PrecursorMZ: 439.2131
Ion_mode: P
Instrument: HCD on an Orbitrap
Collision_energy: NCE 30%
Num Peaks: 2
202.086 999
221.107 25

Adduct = [M+H]+
Neutral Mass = 438.2056
Formula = C27H26N4O2
Groups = amide; methoxy; benzene ring; indole; imidazole
Smiles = COCCn1cc(C(=O)NC(Cc2ccccc2)c2nc3ccccc3[nH]2)c2ccccc21
